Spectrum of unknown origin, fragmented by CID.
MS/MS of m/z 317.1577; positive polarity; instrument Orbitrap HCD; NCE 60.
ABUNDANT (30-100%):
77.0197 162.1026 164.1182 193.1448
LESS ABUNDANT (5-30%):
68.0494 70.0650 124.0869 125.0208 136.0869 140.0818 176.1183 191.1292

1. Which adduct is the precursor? [M+H]+
2. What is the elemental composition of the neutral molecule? C14H19F3N4O
3. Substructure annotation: amide, piperidine, trifluoromethyl
4. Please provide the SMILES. O=C(CCC(F)(F)F)N1CCCC(c2n[nH]c(C3CC3)n2)C1
